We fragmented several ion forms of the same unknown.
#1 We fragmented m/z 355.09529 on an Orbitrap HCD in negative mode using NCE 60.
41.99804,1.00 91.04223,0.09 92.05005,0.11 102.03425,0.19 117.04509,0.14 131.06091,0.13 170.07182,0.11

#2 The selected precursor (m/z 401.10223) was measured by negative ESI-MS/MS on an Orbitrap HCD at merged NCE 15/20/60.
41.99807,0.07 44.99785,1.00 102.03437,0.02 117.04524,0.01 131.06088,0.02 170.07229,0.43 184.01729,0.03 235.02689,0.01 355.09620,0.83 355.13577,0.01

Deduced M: 356.1026 from 355.09529 as [M-H]-; 356.1040 from 401.10223 as [M+HCOO]-.
{"formula": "C18H17ClN4O2", "fragments": "from the [M+HCOO]- precursor, 355.09620 C18H16ClN4O2-; 184.01729 C8H7ClNO2-; 170.07229 C10H8N3-; 41.99807 CNO-", "smiles": "COc1cc(Cl)cc(C(=O)NCCc2cnn(-c3ccccc3)n2)c1"}
